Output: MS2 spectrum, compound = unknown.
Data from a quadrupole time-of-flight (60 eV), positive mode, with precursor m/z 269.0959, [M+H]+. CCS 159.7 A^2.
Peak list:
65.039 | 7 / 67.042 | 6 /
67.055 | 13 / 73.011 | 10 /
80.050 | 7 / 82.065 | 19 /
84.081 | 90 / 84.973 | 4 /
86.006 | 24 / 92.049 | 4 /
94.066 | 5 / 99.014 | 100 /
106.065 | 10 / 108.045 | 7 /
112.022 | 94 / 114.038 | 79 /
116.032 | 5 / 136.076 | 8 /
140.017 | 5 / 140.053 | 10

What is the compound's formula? C12H16N2O3S. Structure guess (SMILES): CCc1ncc(C(=O)N2CCCC(C(=O)O)C2)s1.
